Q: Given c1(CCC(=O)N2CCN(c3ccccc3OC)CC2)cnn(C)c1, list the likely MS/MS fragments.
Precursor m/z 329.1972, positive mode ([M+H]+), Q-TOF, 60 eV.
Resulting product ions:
77.040,"0.036"|91.055,"0.064"|94.066,"0.050"|95.061,"1.000"|108.045,"0.024"
117.058,"0.048"|118.066,"0.151"|119.073,"0.094"|120.045,"0.877"|121.053,"0.312"
133.053,"0.051"|134.060,"0.068"|135.068,"0.092"|136.076,"0.112"|150.092,"0.332"
193.134,"0.028"
CCS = 174.2
